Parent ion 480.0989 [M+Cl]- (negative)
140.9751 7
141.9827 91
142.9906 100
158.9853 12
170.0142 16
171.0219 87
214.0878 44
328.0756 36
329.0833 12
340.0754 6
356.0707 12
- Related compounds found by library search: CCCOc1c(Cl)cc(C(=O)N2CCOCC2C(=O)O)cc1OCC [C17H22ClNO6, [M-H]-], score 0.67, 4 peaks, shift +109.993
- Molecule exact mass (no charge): 445.1292
- Elemental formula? C23H24ClNO6
- Inferred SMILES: CCOc1cc(C2C3=C(CCCC3=O)NC3=C2C(=O)CCC3)cc(Cl)c1OCC(=O)O
- Which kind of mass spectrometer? Orbitrap ID-X
- Collision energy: NCE 60
